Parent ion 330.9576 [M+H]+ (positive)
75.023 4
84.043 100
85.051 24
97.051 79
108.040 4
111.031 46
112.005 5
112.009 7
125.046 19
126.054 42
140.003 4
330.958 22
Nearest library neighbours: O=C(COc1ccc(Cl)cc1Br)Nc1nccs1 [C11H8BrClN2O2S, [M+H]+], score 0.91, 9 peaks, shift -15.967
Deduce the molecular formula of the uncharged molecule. C10H8BrClN4O2
Fragmentation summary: 111.031 C3H3N4O+; 97.051 C3H5N4+; 85.051 C2H5N4+
List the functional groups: amide; benzene ring; aryl chloride; aryl bromide
Suggested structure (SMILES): n1nc[nH]c1NC(=O)COc1ccc(Cl)cc1Br
Instrument: Bruker timsTOF Pro 2
Energy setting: 20/40/60 eV combined
Collision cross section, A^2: 163.5
